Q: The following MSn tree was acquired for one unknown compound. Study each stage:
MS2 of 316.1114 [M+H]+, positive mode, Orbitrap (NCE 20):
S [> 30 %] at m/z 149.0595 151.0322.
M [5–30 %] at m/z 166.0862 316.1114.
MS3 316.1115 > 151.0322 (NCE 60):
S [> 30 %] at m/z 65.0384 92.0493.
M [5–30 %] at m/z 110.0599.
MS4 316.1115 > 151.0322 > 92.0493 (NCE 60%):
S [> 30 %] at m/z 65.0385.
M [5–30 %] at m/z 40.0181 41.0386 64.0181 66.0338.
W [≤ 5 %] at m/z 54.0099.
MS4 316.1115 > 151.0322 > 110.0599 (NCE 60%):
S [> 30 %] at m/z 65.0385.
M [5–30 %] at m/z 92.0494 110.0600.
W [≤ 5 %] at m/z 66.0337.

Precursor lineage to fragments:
C16H18N3O2S+ -(C9H11NO2)-> C7H7N2S+ -(CHNS)-> C6H6N+
What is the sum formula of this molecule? C16H17N3O2S. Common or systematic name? 2-methoxy-3-methyl-N-[(6-methylpyridin-2-yl)carbamothioyl]benzamide. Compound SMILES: c1ccc(C(=O)NC(=S)Nc2cccc(C)n2)c(OC)c1C.
